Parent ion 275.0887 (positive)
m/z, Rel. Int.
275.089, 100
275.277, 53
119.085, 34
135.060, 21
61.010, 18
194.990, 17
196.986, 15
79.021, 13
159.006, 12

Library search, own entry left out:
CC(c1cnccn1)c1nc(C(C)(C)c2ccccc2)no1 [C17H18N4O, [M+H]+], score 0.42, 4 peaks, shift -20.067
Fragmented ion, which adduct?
[M+Na]+
Monoisotopic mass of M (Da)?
252.0998
Formula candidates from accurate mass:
C11H18F2O2S (-0.3 ppm), C13H16O5 (-1.2 ppm), C7H17N4O4P (+2.9 ppm), C14H17FOS (+4.2 ppm); 8 CHNOPSFCl formulas within 5 ppm
What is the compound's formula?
C13H16O5
Which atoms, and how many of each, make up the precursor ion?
C13H16NaO5+
Canonical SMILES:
COC(=O)c1cc(C)c(C)c(OC)c1C(=O)OC
Instrument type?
Orbitrap ID-X
CE:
merged NCE 20/30/60
